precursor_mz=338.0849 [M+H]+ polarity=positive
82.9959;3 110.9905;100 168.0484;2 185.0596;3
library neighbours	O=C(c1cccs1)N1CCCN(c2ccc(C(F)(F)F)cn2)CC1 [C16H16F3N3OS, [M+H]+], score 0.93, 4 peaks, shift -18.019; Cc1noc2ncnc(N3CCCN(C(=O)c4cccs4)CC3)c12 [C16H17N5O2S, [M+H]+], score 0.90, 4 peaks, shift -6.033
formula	C14H16ClN5OS
name	5-chloro-6-[4-(thiophene-3-carbonyl)-1,4-diazepan-1-yl]pyrimidin-4-amine
smiles	Nc1ncnc(N2CCCN(C(=O)c3ccsc3)CC2)c1Cl
instrument	Bruker timsTOF Pro 2
collision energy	40 eV
